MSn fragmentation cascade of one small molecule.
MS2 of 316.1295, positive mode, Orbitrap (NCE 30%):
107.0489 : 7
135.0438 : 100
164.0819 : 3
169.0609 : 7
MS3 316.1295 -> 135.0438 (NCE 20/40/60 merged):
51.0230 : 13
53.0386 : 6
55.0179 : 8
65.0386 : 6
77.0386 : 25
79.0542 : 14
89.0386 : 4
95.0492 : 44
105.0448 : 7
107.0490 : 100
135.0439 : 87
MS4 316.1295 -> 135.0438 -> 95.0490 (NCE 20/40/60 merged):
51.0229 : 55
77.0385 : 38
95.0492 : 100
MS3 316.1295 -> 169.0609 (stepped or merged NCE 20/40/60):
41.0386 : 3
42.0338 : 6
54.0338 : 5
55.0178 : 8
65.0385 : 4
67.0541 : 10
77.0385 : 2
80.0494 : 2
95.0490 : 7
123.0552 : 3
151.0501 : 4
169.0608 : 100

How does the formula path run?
C16H18N3O4+ -(C8H11N3O2)-> C8H7O2+ -(C2O)-> C6H7O+
Q: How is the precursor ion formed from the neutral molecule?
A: [M+H]+
Q: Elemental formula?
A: C16H17N3O4
Q: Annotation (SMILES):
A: c1(C)n[nH]c(=O)c(C(=O)N(C)Cc2ccc(C(=O)O)cc2)c1C
